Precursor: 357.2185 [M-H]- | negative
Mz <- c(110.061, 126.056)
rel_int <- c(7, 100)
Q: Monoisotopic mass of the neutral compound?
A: 358.2256
Q: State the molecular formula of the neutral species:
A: C21H30N2O3
Q: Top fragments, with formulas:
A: 126.056 C6H8NO2-, 110.061 C6H8NO-
Q: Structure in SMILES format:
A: Cc1ccc(CCC2CCN(C(=O)CN3CCCC3C(=O)O)CC2)cc1
Q: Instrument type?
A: Bruker timsTOF Pro 2
Q: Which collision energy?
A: 40 eV
Q: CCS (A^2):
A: 200.1
